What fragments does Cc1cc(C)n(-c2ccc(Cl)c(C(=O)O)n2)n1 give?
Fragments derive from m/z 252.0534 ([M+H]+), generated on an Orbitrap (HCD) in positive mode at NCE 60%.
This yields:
mz INTENSITY assignment
42.034 3
129.045 3
130.005 3 C5H5ClNO+
131.060 5
143.060 7
144.068 4
156.055 8 C9H6N3+
164.026 3
170.071 42 C10H8N3+
171.079 100 C10H9N3+
